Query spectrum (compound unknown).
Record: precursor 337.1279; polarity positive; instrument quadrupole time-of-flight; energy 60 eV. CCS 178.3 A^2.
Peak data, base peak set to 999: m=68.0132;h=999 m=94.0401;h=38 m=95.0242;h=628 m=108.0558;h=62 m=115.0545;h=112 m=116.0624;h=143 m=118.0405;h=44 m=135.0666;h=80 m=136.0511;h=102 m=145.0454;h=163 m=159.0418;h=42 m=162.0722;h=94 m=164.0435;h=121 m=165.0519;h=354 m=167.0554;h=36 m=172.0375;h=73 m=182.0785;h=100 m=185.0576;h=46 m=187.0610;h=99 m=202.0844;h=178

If [M+H]+ is correct, the neutral compound is 337.1279 - 1.0073 = 336.1206 Da.
Mass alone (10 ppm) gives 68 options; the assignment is C16H15F3N4O, error +2.5 ppm, RDBE 10.
Fragment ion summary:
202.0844 C10H11F3N+, loss of C6H5N3O
185.0576 C10H8F3+, loss of C6H8N4O
172.0375 C8H5F3N+, loss of C8H11N3O
136.0511 C6H6N3O+, loss of C10H10F3N
135.0666 C6H7N4+, loss of C10H9F3O
115.0545 C9H7+, loss of C7H9F3N4O
108.0558 C5H6N3+, loss of C11H10F3NO
Annotated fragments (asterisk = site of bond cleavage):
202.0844 *NC1(c2cccc(C(F)(F)F)c2)CC1
185.0576 *C1(c2cccc(C(F)(F)F)c2)CC1
136.0511 *C(=O)c1cnc(C)nc1N
115.0545 *c1cccc(C2(*)CC2)c1
Answer: 4-amino-2-methyl-N-{1-[3-(trifluoromethyl)phenyl]cyclopropyl}pyrimidine-5-carboxamide; C16H15F3N4O; Cc1ncc(C(=O)NC2(c3cccc(C(F)(F)F)c3)CC2)c(N)n1
Isomers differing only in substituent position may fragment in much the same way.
